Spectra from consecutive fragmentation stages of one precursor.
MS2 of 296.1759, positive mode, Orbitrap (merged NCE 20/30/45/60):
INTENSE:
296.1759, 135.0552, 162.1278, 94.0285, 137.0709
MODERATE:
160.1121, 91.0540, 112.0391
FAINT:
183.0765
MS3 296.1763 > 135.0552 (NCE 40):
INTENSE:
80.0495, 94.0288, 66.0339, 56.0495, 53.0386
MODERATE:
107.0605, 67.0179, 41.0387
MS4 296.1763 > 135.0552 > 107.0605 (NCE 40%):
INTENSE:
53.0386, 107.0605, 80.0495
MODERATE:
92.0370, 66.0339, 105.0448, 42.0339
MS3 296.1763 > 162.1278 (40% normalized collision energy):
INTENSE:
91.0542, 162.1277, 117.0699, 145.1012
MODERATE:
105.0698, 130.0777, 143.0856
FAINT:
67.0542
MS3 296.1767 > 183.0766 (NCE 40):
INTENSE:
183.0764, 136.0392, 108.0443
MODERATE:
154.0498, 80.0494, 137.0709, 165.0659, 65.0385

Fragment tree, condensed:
C18H22N3O+ -(C11H15N)-> C7H7N2O+ -(CO)-> C6H7N2+
C18H22N3O+ -(C7H6N2O)-> C11H16N+
Ion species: [M+H]+. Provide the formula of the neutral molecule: C18H21N3O. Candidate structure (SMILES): Cc1ncc(C(=O)N2CCC(Cc3ccccc3)C2)c(C)n1.
